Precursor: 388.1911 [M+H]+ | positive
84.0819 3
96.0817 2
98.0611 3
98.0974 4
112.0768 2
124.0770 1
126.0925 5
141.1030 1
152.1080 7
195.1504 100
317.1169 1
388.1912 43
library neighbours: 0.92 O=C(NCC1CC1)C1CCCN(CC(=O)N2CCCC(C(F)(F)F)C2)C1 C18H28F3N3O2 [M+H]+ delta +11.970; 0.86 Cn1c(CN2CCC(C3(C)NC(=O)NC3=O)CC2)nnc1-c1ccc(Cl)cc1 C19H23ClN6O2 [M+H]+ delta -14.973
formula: C20H26ClN5O
smiles: Cn1c(CN2CCCC(C(=O)NCC3CC3)C2)nnc1-c1ccc(Cl)cc1
instrument: Bruker timsTOF Pro 2
collision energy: 20/40/60 eV combined
ccs: 202.9
